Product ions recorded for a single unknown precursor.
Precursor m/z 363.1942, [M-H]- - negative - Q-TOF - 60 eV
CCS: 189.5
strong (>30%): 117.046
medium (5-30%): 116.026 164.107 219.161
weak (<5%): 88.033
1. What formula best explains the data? C20H24N6O
2. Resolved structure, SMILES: O=C(c1n[nH]c2ccccc12)N1CCCC(c2nnc3n2CCCCC3)C1
